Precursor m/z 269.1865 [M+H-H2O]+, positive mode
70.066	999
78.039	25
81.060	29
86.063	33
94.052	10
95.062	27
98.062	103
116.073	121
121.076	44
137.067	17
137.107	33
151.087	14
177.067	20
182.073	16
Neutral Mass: 286.1893
Formula: C14H26N2O4
Fragments: 137.107 C8H13N2+; 121.076 C7H9N2+; 116.073 C5H10NO2+; 98.062 C5H8NO+; 70.066 C4H8N+
Smiles: OCC(NC(=O)C1CCCN1C(=O)C(C)(C)C)C(C)O
Instrument: Bruker timsTOF Pro 2
Collision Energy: 60 eV
Ccs: 161.3
